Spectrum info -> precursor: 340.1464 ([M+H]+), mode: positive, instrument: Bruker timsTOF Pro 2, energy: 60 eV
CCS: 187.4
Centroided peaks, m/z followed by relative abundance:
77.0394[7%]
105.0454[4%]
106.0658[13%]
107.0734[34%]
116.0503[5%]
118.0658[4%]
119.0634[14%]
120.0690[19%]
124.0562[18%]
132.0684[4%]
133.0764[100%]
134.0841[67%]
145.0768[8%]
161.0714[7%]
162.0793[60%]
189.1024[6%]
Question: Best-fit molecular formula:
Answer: C19H18FN3O2
Question: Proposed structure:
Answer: O=C1CCc2cc(NC3CCN(c4ccccc4F)C3=O)ccc2N1
Question: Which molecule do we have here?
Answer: 6-{[1-(2-fluorophenyl)-2-oxopyrrolidin-3-yl]amino}-1,2,3,4-tetrahydroquinolin-2-one
